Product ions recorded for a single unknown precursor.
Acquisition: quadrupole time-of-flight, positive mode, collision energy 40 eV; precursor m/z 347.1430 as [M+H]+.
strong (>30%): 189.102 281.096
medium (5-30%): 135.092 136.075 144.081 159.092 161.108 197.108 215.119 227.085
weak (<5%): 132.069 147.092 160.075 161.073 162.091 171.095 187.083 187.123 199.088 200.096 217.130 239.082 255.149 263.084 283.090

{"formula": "C18H22N2O3S", "smiles": "Cc1ccc(NC(=O)C2CC3C=CC2C3)cc1N1CCCS1(=O)=O"}
